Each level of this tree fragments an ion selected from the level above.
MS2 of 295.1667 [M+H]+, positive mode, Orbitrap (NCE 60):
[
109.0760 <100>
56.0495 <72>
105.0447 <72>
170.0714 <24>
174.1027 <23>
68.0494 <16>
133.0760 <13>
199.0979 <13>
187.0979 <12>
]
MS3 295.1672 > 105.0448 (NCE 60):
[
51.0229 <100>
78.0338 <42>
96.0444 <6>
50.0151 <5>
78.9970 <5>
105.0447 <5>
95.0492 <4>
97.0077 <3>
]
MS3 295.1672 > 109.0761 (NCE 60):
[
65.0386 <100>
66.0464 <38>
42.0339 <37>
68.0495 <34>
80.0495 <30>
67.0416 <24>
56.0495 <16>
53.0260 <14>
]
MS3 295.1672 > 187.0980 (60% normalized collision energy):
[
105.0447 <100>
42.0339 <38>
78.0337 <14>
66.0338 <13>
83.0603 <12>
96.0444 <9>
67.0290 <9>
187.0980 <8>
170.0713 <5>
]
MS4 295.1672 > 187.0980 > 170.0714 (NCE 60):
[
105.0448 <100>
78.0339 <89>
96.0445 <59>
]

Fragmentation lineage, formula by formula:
C16H19N6+ -(C10H14N4)-> C6H5N2+
C16H19N6+ -(C10H10N4)-> C6H9N2+
C16H19N6+ -(C6H8N2)-> C10H11N4+ -(H3N)-> C10H8N3+
formula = C16H18N6
smiles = Cc1cc(Nc2c(C)nn(C)c2C)nc(-c2cccnc2)n1
